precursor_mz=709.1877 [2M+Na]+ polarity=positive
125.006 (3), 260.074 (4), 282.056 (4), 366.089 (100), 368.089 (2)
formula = C17H17N3O3S
fragments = 282.056 C14H13NNaO2S+, 260.074 C14H14NO2S+
smiles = COc1ccccc1C(NC(=O)c1sccc1C)c1noc(C)n1
name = N-[(2-methoxyphenyl)(5-methyl-1,2,4-oxadiazol-3-yl)methyl]-3-methylthiophene-2-carboxamide
instrument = Bruker timsTOF Pro 2
collision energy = 40 eV
ccs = 262.4
